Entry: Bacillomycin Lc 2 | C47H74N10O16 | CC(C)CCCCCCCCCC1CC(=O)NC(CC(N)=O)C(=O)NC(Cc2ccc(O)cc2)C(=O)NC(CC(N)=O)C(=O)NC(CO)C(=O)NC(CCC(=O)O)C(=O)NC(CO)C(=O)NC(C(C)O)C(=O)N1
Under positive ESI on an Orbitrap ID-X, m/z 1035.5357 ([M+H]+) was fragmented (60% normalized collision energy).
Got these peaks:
'60.0441': 15 "C2H6NO+", '69.0696': 15 "C5H9+", '70.0284': 23, '74.0597': 16, '84.0441': 34, '87.0550': 19, '91.0540': 32 "C7H7+", '107.0490': 29 "C7H7O+", '119.0490': 16, '125.0708': 14, '126.0548': 16, '136.0755': 100 "C8H10NO+", '146.0599': 14, '188.0708': 27, '198.2216': 81, '233.0921': 18
